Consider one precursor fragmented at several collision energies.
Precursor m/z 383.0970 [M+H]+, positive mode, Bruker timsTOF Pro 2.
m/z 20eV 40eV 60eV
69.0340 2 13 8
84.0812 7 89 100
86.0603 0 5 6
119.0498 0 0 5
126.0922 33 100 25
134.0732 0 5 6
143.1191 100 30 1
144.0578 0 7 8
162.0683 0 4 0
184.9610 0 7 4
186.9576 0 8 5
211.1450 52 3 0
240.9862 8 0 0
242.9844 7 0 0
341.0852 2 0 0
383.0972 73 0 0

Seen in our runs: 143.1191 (C7H15N2O+) tops the low-energy scan, 84.0812 (C5H10N+) tops the high-energy scan.
{"fragments": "211.1450 C11H19N2O2+, 143.1191 C7H15N2O+, 126.0922 C7H12NO+, 84.0812 C5H10N+, 69.0340 C4H5O+", "formula": "C17H23BrN2O3", "smiles": "CC(=O)N1CCC(NC(=O)CCCOc2ccc(Br)cc2)CC1"}
